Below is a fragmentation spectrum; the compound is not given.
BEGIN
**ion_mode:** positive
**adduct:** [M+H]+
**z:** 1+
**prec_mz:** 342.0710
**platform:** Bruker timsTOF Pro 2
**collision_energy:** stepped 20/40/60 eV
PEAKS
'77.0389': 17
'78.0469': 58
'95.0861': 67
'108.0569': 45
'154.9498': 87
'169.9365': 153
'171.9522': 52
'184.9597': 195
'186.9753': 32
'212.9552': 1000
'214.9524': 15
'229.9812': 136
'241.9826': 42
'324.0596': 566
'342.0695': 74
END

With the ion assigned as [M+H]+, the free molecule has mass 342.0710 - 1.0073 = 341.0637.
Elemental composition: C15H20BrNO3, +3.1 ppm, RDBE 6.
Subformula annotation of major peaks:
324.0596 C15H19BrNO2+, loss of water (H2O)
229.9812 C8H9BrNO2+, loss of C7H12O
212.9552 C8H6BrO2+, loss of C7H15NO
184.9597 C7H6BrO+, loss of C8H15NO2
171.9522 C6H5BrO+, loss of C9H16NO2
169.9365 C6H3BrO+, loss of C9H18NO2
154.9498 C6H4Br+, loss of C9H17NO3
95.0861 C7H11+, loss of C8H10BrNO3
78.0469 C6H6+, loss of C9H15BrNO3
Matched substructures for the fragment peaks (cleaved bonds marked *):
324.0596 *C1CCCCC1CNC(=O)c1cc(OC)ccc1Br
229.9812 *NC(=O)c1cc(OC)ccc1Br
212.9552 *C(=O)c1cc(OC)ccc1Br
184.9597 *c1cc(OC)ccc1Br
Answer: C15H20BrNO3, COc1ccc(Br)c(C(=O)NCC2CCCCC2O)c1
